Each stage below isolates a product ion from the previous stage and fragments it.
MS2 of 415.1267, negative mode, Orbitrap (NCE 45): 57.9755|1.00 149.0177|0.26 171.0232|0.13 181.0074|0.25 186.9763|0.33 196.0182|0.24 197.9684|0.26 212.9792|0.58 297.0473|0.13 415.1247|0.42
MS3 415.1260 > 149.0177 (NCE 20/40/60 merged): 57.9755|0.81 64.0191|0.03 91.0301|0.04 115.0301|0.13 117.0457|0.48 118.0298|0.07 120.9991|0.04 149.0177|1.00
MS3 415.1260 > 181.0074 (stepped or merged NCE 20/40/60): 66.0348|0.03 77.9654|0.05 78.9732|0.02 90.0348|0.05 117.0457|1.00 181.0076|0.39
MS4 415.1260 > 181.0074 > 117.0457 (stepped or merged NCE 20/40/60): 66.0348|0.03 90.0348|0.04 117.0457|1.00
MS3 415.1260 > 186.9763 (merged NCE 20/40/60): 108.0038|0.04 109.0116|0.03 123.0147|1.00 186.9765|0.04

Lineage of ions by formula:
C20H23N4O2S2- -(C13H18N2O2S)-> C7H5N2S-
How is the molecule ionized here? [M-H]-. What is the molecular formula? C20H24N4O2S2. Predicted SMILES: NS(=O)(=O)c1ccc(NC(=S)N2CCN(CC=Cc3ccccc3)CC2)cc1.
